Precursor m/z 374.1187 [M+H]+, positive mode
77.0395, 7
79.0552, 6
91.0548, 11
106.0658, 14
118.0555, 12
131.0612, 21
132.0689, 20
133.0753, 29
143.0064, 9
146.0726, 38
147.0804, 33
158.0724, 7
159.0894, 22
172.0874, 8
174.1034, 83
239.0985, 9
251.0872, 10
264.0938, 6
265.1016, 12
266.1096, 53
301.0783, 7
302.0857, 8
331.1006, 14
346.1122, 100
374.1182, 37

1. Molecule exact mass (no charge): 373.1106
2. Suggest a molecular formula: C18H17ClFN5O
3. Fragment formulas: 147.0804 C10H11O+; 143.0064 C7H5ClF+; 91.0548 C7H7+
4. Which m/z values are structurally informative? 91.0548 = benzyl/tropylium
5. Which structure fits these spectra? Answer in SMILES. Cc1ccc(-n2nnnc2N2CCOC(c3ccc(F)cc3Cl)C2)cc1
6. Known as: 2-(2-chloro-4-fluorophenyl)-4-[1-(4-methylphenyl)-1H-1,2,3,4-tetrazol-5-yl]morpholine
7. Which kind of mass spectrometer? Bruker timsTOF Pro 2
8. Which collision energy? stepped 20/40/60 eV
9. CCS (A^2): 183.6
